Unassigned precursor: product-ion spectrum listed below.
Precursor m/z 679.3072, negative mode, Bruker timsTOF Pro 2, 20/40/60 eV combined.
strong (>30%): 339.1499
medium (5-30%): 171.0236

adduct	[2M-H]-
formula	C15H24N4O3S
smiles	CCCN1CCCC1CNC(=O)c1cc(S(N)(=O)=O)cnc1C
name	2-methyl-N-{[(2S)-1-propylpyrrolidin-2-yl]methyl}-5-sulfamoylpyridine-3-carboxamide
